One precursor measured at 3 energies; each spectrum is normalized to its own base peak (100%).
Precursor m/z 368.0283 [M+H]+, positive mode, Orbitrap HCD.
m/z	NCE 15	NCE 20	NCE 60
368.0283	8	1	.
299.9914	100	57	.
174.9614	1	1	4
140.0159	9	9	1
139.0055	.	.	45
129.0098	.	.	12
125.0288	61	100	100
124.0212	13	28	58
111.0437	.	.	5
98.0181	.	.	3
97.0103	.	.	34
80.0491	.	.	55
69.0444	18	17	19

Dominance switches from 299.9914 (C12H11ClNO2S2+) to 125.0288 (C6H7NS+) across the collision energy range.
Fragments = 299.9914 C12H11ClNO2S2+, 125.0288 C6H7NS+, 124.0212 C6H6NS+, 97.0103 C5H5S+, 80.0491 C5H6N+, 69.0444 C3H5N2+
Formula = C15H14ClN3O2S2
Smiles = O=S(=O)(NCC(c1ccsc1)n1cccn1)c1ccccc1Cl
